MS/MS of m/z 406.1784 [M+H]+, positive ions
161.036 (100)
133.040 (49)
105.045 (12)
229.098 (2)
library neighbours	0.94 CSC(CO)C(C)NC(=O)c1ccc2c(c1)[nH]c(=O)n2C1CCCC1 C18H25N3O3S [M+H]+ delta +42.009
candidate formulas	C21H20FN7O (-0.5 ppm), C20H27N3O4S (-2.7 ppm), C15H30F2NO7P (-4.1 ppm), C15H27N5O6S (+7.2 ppm), C12H23F4N7O4 (-9.0 ppm); 120 CHNOPSFCl formulas within 10 ppm
formula	C20H27N3O4S
smiles	CS(=O)(=O)C1CCCN(C(=O)c2ccc3c(c2)[nH]c(=O)n3C2CCCC2)CC1
instrument	Bruker timsTOF Pro 2
collision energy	60 eV
ccs	200.7
